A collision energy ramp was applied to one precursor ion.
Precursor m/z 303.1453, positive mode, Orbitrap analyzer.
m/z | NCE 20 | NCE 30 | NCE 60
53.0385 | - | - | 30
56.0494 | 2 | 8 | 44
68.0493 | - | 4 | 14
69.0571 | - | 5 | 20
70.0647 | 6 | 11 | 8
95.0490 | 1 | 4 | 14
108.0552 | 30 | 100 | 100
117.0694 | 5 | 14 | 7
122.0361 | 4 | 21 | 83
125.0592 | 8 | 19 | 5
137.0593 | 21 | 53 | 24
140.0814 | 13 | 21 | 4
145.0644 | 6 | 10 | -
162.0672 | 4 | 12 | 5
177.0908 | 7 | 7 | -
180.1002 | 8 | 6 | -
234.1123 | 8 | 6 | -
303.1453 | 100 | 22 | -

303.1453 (C15H19N4O3+) dominates at low energy and 108.0552 (C5H6N3+) at high energy.
- What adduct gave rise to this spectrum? [M+H]+
- Assign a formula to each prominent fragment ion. 137.0593 C8H9O2+; 125.0592 C7H9O2+; 122.0361 C7H6O2+; 108.0552 C5H6N3+; 95.0490 C6H7O+; 70.0647 C4H8N+; 69.0571 C4H7N+; 68.0493 C4H6N+
- Assigned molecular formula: C15H18N4O3
- Canonical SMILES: COc1ccccc1OCC(=O)N1CC(Cn2ccnn2)C1
